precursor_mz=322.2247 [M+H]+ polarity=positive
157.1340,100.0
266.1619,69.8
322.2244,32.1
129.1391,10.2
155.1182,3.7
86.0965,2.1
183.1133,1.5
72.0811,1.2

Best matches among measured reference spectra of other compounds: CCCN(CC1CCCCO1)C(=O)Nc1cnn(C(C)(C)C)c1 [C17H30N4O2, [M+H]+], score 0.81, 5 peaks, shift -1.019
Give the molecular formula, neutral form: C16H27N5O2
Can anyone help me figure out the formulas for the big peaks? 266.1619 C12H20N5O2+, 157.1340 C8H17N2O+, 129.1391 C7H17N2+
What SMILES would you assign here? CCCN1CCCN(C(=O)Nc2cnn(C(C)(C)C)c2)CC1=O
Instrument: Bruker timsTOF Pro 2
CE: 20 eV
CCS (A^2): 183.8
